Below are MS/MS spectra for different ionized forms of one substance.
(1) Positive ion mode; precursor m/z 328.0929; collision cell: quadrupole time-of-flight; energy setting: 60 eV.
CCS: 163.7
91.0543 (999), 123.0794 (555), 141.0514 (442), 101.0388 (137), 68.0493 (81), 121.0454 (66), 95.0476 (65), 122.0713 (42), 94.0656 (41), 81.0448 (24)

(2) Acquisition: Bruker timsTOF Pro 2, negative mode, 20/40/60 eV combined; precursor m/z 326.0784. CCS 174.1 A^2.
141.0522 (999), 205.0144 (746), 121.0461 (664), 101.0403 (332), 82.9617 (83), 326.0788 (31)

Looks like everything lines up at 327.0856 from 328.0929 as [M+H]+; 327.0857 from 326.0784 as [M-H]- neutral.
Determine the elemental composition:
C14H15F2N3O2S
Peak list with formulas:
from the [M-H]- precursor, 205.0144 C8H7F2O2S-, 141.0522 C8H7F2-, 121.0461 C8H6F-
Best-matching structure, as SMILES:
O=S(=O)(Cc1ccc(C(F)F)cc1)Cc1nc(C2CC2)n[nH]1
